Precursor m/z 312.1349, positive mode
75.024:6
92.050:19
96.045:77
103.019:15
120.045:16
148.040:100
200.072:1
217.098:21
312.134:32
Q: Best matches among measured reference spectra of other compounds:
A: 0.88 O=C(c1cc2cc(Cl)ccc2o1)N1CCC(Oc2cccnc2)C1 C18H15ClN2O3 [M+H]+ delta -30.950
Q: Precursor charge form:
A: [M+H]+
Q: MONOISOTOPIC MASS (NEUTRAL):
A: 311.1270
Q: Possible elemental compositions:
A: C11H23Cl2N5O (-1.1 ppm), C17H17N3O3 (+2.0 ppm), C13H21F3NO2P (+4.6 ppm), C12H23FNO5P (-7.0 ppm); 37 CHNOPSFCl formulas within 10 ppm
Q: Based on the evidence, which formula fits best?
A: C17H17N3O3
Q: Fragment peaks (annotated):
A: 217.098 C12H13N2O2+, 148.040 C8H6NO2+, 120.045 C7H6NO+, 103.019 C7H3O+, 96.045 C5H6NO+, 92.050 C6H6N+, 75.024 C6H3+
Q: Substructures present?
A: amide; benzene ring; pyridine; pyrrolidine
Q: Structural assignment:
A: NC(=O)c1cccc(C(=O)N2CCC(Oc3ccncc3)C2)c1
Q: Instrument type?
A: Bruker timsTOF Pro 2
Q: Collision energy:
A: stepped 20/40/60 eV
Q: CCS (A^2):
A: 165.6
